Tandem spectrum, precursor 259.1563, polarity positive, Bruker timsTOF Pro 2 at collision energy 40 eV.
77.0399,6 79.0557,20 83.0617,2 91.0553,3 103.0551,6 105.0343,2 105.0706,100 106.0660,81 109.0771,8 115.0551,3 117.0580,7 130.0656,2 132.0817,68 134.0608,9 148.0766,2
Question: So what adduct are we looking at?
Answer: [M+H]+
Question: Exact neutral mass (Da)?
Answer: 258.1481
Question: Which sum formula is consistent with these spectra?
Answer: C14H18N4O
Question: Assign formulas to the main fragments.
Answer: 134.0608 C8H8NO+; 132.0817 C9H10N+; 106.0660 C7H8N+; 105.0706 C8H9+; 79.0557 C6H7+
Question: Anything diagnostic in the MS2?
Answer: 91.0553 = benzyl/tropylium; 77.0399 = phenyl
Question: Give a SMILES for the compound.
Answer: c1(C(NCCn2cc(C)cn2)C(N)=O)ccccc1
Question: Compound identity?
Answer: 2-{[2-(4-methyl-1H-pyrazol-1-yl)ethyl]amino}-2-phenylacetamide
